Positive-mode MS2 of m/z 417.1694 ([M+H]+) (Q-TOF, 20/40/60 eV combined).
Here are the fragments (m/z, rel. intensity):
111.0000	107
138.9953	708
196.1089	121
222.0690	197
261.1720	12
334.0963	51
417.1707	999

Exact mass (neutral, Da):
416.1615
What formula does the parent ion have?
C21H26ClN4O3+
Determine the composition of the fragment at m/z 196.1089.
C9H14N3O2+
Which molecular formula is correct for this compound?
C21H25ClN4O3
Rings/DBs:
11
Substructure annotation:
amide, alcohol, aniline nitrogen, benzene ring, piperidine, aryl chloride
Inferred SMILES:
c1cc(C(=O)N2CCCC(n3ncc(N4CCC(O)CC4)cc3=O)C2)ccc1Cl
